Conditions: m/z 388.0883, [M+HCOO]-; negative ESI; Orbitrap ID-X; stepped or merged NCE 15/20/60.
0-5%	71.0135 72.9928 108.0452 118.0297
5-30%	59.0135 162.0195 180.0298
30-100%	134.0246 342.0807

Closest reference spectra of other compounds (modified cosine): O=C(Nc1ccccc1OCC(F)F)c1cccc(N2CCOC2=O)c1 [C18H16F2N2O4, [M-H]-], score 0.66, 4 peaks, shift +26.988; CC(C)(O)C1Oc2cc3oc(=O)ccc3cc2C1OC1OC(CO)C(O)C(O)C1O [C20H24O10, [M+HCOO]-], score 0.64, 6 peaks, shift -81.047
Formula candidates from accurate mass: C14H17NO9 (-0.7 ppm), C10H17Cl2F2N7 (+3.0 ppm), C10H16ClF6N3O (+4.3 ppm), C9H16F6N3O2P (+4.9 ppm); 42 CHNOPSFCl formulas within 5 ppm
Elemental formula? C14H17NO9
Molecule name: DIBOA beta-D-glucoside
Proposed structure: O=C1C(OC2OC(CO)C(O)C(O)C2O)Oc2ccccc2N1O
